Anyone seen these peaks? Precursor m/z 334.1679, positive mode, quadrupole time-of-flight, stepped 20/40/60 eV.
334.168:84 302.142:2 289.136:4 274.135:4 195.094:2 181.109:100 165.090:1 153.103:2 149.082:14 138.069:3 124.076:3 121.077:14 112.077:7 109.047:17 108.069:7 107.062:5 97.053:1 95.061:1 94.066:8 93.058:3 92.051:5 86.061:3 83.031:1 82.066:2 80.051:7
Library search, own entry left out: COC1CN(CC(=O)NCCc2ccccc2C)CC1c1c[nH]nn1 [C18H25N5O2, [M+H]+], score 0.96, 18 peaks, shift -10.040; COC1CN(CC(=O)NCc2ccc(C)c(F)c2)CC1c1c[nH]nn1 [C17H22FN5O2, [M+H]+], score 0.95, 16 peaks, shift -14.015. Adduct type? [M+H]+. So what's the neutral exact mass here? 333.1601. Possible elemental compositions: C15H27NO5S (-1.1 ppm), C16H20FN5O2 (+1.6 ppm), C11H21ClFN9 (+4.1 ppm); 35 CHNOPSFCl formulas within 10 ppm. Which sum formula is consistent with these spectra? C16H20FN5O2. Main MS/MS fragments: 149.082 C7H9N4+; 112.077 C6H10NO+; 86.061 C4H8NO+. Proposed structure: COC1CN(CC(=O)NCc2ccccc2F)CC1c1c[nH]nn1.
